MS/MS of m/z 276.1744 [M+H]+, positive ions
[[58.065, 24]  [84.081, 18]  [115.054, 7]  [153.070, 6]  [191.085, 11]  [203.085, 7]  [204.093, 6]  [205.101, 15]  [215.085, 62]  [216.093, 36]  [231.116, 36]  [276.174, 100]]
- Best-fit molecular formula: C20H21N
- Determine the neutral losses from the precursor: C2H7N (dimethylamine or ethylamine) to 231.116
- Notable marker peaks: 58.065 = dimethyliminium
- Please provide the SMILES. CN(C)CCC=C1c2ccccc2C=Cc2ccccc21
- Molecule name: cyclobenzaprine
- Instrument: Orbitrap ID-X
- Which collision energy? NCE 20/30/60 merged
